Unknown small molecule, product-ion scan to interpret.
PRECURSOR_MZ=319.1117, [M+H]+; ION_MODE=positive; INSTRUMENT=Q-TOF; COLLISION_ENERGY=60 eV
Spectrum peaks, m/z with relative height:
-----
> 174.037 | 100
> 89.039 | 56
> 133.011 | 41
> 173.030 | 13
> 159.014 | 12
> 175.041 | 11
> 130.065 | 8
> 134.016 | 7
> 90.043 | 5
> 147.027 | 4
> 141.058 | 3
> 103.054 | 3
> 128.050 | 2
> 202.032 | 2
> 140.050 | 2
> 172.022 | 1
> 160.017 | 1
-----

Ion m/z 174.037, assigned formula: C10H8NS+
What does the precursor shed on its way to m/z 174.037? C6H11NO3
What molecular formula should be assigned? C16H18N2O3S
Determine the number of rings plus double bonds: 9
Functional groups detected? ester, amide, methoxy, benzene ring, thiazole
Can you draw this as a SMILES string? c1ccc(C(=O)N(C)C(C)C(=O)OC)cc1-c1csc(C)n1
State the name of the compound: methyl 2-{N-methyl-1-[3-(2-methyl-1,3-thiazol-4-yl)phenyl]formamido}propanoate
